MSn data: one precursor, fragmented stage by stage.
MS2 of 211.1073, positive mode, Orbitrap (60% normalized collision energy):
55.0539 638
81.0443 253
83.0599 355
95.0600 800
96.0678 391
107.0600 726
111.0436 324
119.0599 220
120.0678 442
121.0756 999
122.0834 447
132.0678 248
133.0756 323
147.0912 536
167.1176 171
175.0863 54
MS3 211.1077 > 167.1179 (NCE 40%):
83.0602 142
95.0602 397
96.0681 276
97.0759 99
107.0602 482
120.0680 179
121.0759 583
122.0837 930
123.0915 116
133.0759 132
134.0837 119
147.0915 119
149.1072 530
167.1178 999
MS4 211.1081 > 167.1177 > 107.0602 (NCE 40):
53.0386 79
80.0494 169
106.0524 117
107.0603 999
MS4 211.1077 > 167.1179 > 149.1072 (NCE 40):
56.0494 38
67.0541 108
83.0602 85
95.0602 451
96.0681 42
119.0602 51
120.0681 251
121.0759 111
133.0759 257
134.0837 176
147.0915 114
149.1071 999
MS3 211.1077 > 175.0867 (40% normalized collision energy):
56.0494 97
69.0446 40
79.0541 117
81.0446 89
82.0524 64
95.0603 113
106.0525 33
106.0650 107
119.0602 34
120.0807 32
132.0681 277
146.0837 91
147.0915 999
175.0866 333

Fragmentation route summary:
C10H15N2O3+ -(CO2)-> C9H15N2O+ -(C3H8O)-> C6H7N2+
C10H15N2O3+ -(CO2)-> C9H15N2O+ -(H2O)-> C9H13N2+
C10H15N2O3+ -(H4O2)-> C10H11N2O+
Question: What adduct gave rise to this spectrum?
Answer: [M+H]+
Question: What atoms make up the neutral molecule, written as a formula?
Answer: C10H14N2O3
Question: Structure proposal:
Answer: c1cn(C)c(C2OCCCC2C(=O)O)n1
